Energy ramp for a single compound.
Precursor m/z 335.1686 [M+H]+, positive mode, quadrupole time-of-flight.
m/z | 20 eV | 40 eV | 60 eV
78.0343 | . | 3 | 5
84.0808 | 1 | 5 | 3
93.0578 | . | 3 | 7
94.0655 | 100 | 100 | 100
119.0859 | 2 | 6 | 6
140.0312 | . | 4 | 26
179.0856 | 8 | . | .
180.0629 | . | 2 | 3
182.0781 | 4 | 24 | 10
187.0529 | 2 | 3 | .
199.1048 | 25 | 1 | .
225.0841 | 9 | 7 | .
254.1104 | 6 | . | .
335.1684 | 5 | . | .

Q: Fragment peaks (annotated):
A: 199.1048 C10H13F2N2+; 182.0781 C10H10F2N+; 140.0312 C7H4F2N+; 94.0655 C6H8N+
Q: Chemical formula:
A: C17H20F2N4O
Q: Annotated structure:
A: Cn1ccc(CNC(=O)NC2CCN(c3ccc(F)cc3F)C2)c1
